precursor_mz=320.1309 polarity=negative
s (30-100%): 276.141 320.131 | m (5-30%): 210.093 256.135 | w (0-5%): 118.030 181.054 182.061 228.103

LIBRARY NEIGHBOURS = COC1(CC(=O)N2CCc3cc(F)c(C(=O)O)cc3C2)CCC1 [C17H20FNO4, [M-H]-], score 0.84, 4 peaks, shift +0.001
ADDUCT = [M-H]-
FORMULA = C17H20FNO4
SMILES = CCOC1CC2CCC(C1)N2C(=O)c1ccc(C(=O)O)cc1F
NAME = 4-{3-ethoxy-8-azabicyclo[3.2.1]octane-8-carbonyl}-3-fluorobenzoic acid
INSTRUMENT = Bruker timsTOF Pro 2
COLLISION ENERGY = stepped 20/40/60 eV
CCS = 186.7
